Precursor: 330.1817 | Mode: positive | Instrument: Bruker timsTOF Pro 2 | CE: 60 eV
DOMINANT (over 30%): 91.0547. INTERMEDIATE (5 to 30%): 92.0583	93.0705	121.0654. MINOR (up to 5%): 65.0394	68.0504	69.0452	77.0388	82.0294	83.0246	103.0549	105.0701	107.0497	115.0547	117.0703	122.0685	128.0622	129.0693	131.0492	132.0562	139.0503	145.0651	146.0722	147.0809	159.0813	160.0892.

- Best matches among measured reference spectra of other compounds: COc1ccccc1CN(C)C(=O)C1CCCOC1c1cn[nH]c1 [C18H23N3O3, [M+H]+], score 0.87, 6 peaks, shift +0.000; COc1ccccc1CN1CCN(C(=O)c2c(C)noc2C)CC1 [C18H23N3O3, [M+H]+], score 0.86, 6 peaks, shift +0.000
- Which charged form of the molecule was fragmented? [M+H]+
- Candidate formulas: C18H23N3O3 (+1.5 ppm), C16H25F2N3S (+2.1 ppm), C12H25F2N3O5 (-5.5 ppm), C14H29ClFNO4 (-7.6 ppm); 35 CHNOPSFCl formulas within 10 ppm
- Based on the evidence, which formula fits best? C18H23N3O3
- What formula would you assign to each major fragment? 160.0892 C9H10N3+; 145.0651 C10H9O+; 121.0654 C8H9O+; 93.0705 C7H9+; 91.0547 C7H7+; 77.0388 C6H5+
- What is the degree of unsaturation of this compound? 9
- Best-matching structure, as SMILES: COc1ccccc1CC1CCCN1C(=O)CCc1nc(C)no1
